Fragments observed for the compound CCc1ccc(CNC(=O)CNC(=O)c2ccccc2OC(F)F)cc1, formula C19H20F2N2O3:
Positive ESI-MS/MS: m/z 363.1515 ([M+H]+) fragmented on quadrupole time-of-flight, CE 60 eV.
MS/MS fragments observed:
| m/z | rel. int. |
|---|---|
| 75.0227 | 14 |
| 77.0385 | 9 |
| 91.0543 | 88 |
| 95.0292 | 100 |
| 103.0542 | 15 |
| 104.0619 | 27 |
| 117.0703 | 28 |
| 119.0859 | 91 |
| 121.0286 | 13 |
| 123.0244 | 90 |
| 171.0262 | 55 |
CCS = 190.6
